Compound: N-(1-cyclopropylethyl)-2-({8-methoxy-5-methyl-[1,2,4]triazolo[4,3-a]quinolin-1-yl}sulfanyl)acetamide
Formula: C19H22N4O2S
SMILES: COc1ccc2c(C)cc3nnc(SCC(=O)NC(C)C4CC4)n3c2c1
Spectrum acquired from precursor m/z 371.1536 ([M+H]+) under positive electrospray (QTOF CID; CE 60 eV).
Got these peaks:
116.0503:22 117.0573:14 132.0452:7 144.0748:7 145.0564:13 156.0703:8 160.0766:12 171.0784:5 172.0764:100 186.0800:5 187.0870:11 188.0938:6 199.0790:5 215.0480:8 216.0491:8 243.0462:11 244.0539:16[C12H10N3OS+] 245.0593:9
Ion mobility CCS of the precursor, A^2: 187.8
